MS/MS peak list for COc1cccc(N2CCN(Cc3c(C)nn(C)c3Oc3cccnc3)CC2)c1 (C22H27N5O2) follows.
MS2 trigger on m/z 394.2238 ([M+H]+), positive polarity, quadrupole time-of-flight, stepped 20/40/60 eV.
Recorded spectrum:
MZ = [202.099, 175.088, 174.099, 161.072, 159.068, 158.063, 131.074, 130.066, 78.034]
height = [100, 6, 5, 2, 3, 2, 10, 7, 3]
